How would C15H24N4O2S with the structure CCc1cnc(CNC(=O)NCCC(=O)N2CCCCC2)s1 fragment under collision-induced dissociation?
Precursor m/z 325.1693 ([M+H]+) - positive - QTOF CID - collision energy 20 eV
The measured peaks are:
            mass    INTENSITY [%]       Annotation
         325.169               13     C15H25N4O2S+
         240.081               13     C10H14N3O2S+
         183.114               63       C9H15N2O2+
         169.044               19        C7H9N2OS+
         157.134              100        C8H17N2O+
         143.064               69        C6H11N2S+
         140.108               11         C8H14NO+
         126.038               29          C6H8NS+
          86.097                3          C5H12N+
Collision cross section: 179.8
